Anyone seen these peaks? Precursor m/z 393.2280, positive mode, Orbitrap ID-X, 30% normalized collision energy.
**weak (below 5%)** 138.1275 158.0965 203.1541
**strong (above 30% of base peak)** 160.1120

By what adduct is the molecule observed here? [M+H]+
Identify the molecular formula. C23H28N4O2
Q: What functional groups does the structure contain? carboxylic acid; tertiary amine; aniline nitrogen; benzene ring; piperidine; imidazole
Deduced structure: CCn1c(CN(C)C2CCCN(c3ccccc3)C2)nc2cc(C(=O)O)ccc21
